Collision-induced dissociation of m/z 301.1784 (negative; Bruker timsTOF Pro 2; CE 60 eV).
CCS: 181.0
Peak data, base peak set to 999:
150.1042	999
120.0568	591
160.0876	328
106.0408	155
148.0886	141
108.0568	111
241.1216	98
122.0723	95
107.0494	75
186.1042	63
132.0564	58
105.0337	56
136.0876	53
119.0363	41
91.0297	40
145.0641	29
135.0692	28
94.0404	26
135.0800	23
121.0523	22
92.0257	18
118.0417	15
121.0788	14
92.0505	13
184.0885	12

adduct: [M-H]-
formula: C15H22N6O
smiles: C1CC(c2ncn[nH]2)C(CN(C)c2nc(C)cc(CC)n2)O1
